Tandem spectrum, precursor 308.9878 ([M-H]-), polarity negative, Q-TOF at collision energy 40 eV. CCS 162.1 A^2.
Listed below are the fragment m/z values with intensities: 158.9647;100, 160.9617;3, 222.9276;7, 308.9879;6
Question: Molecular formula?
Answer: C10H12Cl2N2O3S
Question: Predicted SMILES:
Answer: O=S(=O)(Nc1ccc(Cl)c(Cl)c1)N1CCOCC1
Question: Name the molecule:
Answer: N-(3,4-dichlorophenyl)morpholine-4-sulfonamide
